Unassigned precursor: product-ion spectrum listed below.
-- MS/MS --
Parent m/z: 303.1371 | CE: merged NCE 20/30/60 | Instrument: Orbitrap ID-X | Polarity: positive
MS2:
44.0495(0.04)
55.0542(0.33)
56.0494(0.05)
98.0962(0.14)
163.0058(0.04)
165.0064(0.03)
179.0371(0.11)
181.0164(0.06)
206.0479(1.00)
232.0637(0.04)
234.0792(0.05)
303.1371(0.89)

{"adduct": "[M+H]+", "formula": "C16H19ClN4", "groups": "tertiary amine; benzene ring; piperazine; aryl chloride", "smiles": "Clc1ccc2nc(N3CCN(C4CCC4)CC3)cnc2c1"}
